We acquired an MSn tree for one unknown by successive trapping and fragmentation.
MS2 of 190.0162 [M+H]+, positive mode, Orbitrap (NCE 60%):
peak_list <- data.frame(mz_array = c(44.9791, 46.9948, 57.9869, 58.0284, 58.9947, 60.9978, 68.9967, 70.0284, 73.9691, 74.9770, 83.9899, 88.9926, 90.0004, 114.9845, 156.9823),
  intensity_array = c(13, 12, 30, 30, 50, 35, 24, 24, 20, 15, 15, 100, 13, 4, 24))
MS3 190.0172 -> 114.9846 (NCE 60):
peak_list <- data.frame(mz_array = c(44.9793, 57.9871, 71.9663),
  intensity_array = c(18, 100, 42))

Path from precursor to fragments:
C6H8NO4S+ -(C2H5NO2)-> C4H3O2S+
- Suggest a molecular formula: C6H7NO4S
- Structure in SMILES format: COc1nsc(OC)c1C(=O)O
